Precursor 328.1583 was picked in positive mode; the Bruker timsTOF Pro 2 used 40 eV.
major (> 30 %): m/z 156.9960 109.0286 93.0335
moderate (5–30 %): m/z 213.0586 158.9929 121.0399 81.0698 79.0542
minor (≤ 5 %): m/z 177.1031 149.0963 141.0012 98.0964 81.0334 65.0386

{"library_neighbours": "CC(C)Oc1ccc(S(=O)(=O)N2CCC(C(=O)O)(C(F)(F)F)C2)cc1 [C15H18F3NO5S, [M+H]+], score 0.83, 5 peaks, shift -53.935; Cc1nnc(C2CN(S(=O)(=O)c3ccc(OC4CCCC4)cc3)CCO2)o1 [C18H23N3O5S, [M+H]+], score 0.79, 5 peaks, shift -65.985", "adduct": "[M+H]+", "formula": "C16H25NO4S", "groups": "alcohol, sulfonamide, benzene ring", "smiles": "CC(C)COc1ccc(S(=O)(=O)NC2CCC(CO)C2)cc1"}
